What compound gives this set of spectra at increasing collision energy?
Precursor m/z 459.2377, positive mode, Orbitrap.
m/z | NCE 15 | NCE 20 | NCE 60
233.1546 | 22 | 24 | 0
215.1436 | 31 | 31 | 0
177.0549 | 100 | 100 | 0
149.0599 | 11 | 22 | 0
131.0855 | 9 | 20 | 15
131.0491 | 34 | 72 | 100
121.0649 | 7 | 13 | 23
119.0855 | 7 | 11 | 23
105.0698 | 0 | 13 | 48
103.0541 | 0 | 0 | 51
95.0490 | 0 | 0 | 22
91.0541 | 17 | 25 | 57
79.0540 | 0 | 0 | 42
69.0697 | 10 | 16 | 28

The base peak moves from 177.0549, C10H9O3+, at the lowest energy to 131.0491, C9H7O+, at the highest.
{"adduct": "[M+H]+", "fragments": "233.1546 C15H21O2+, 215.1436 C15H19O+, 177.0549 C10H9O3+, 149.0599 C9H9O2+, 131.0855 C10H11+, 131.0491 C9H7O+, 121.0649 C8H9O+, 119.0855 C9H11+", "formula": "C26H34O7", "smiles": "C1(CC=C(C)C)OC1(C)C1C(OC)C(OC(=O)C=CC=CC=CC=CC(=O)O)CCC12CO2", "name": "fumagillin", "reported_from": "Aspergillus fumigatus, Aspergillus terreus"}
